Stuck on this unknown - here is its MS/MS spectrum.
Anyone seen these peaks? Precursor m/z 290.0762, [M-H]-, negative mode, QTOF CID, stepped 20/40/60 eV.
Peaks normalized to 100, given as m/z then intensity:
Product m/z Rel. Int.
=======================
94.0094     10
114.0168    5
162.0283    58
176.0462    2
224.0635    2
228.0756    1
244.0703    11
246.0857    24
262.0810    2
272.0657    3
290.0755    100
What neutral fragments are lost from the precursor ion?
CO2 (carbon dioxide) to 246.0857; CH2O2 (formic acid (or H2O + CO)) to 244.0703
What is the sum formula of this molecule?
C11H12F3N3O3
Please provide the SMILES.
N1(c2ccc(C(F)(F)F)nn2)CCCC(O)(C(=O)O)C1
